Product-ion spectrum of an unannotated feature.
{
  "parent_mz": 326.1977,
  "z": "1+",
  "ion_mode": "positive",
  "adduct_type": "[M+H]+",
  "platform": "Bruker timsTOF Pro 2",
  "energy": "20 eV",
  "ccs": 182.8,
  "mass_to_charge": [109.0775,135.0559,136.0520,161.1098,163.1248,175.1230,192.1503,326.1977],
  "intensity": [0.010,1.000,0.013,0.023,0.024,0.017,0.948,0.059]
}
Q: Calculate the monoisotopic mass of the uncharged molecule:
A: 325.1903
Q: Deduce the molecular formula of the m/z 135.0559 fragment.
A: C7H7N2O+
Q: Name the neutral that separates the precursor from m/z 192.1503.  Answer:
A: C7H6N2O
Q: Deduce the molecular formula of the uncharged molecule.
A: C18H23N5O
Q: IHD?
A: 10
Q: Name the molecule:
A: 3-{[(2R,3S)-1-methyl-2-(pyridin-3-yl)pyrrolidin-3-yl]methyl}-1-(6-methylpyridin-3-yl)urea
Q: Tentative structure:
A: c1ccc(C2C(CNC(=O)Nc3ccc(C)nc3)CCN2C)cn1
